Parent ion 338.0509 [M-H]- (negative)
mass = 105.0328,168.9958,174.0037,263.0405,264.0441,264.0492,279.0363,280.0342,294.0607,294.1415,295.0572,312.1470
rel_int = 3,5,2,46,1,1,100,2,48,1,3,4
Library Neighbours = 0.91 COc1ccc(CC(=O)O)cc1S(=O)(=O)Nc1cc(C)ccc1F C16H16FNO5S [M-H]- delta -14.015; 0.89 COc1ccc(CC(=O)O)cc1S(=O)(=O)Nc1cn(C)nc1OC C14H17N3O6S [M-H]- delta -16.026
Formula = C15H14FNO5S
Fragments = 294.0607 C14H13FNO3S-; 168.9958 C7H5O3S-
Neutral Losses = CO2 (carbon dioxide) to 294.0607
Smiles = COc1ccc(CC(=O)O)cc1S(=O)(=O)Nc1cccc(F)c1
Instrument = Bruker timsTOF Pro 2
Collision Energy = 20 eV
Ccs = 176.1
